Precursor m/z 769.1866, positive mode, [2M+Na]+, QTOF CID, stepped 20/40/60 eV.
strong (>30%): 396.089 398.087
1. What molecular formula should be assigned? C19H17ClFN3O2
